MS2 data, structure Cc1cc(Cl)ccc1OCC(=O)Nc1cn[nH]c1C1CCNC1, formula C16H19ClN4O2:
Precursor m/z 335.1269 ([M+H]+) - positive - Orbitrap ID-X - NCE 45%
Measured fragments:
- large: 123.0787, 134.0709, 151.0975, 152.0815, 165.0893
- medium: 109.0631, 110.0709, 119.0600, 122.0709, 124.0865, 135.0787, 136.0866, 148.0866, 150.0658, 151.0739, 155.0254, 161.0819, 164.0816, 166.0846, 175.0977
